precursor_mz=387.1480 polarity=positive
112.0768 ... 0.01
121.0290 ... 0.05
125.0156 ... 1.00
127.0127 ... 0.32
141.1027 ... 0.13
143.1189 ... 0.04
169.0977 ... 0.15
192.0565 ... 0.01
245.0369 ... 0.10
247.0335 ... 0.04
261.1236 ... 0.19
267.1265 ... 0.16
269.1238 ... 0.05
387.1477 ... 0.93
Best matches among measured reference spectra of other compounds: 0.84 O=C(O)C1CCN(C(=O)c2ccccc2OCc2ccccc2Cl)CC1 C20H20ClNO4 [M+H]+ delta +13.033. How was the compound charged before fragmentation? [M+H]+. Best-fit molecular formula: C21H23ClN2O3. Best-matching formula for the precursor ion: C21H24ClN2O3+. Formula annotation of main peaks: 261.1236 C14H17N2O3+; 245.0369 C14H10ClO2+; 169.0977 C8H13N2O2+; 143.1189 C7H15N2O+; 141.1027 C7H13N2O+; 125.0156 C7H6Cl+; 121.0290 C7H5O2+. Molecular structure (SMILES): CN1CCOC2CN(C(=O)c3ccccc3OCc3ccc(Cl)cc3)CC21. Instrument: Bruker timsTOF Pro 2. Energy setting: 20 eV. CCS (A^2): 181.1.
